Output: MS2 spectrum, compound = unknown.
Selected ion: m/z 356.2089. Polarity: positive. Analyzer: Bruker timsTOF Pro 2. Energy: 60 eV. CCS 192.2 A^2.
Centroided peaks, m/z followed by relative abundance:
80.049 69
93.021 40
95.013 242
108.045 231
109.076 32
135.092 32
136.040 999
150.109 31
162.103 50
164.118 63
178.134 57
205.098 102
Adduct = [M+H]+
Neutral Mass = 355.2008
Precursor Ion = C19H26N5O2+
Fragments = 205.098 C11H13N2O2+, 164.118 C9H14N3+, 136.040 C7H6NO2+, 108.045 C6H6NO+, 80.049 C5H6N+
Formula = C19H25N5O2
Smiles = COc1ccc(C(=O)N2CCN(c3cc(C)nc(C(C)C)n3)CC2)cn1
